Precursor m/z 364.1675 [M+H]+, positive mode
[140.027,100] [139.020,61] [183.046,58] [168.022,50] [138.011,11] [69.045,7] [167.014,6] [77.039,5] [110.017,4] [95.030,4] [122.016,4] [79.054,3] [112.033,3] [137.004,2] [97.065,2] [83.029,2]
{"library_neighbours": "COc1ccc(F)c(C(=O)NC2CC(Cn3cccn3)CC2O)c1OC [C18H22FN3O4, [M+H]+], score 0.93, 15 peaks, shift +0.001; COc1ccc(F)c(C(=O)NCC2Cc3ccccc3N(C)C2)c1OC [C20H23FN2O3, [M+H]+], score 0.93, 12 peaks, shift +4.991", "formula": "C18H22FN3O4", "groups": "amide, alcohol, methoxy, benzene ring, imidazole, aryl fluoride", "name": "rac-6-fluoro-N-[(1R,2R)-2-hydroxy-4-[(1H-imidazol-1-yl)methyl]cyclopentyl]-2,3-dimethoxybenzamide", "smiles": "Fc1ccc(OC)c(OC)c1C(=O)NC1CC(Cn2ccnc2)CC1O", "instrument": "Bruker timsTOF Pro 2", "collision_energy": "60 eV", "ccs": "189.6"}
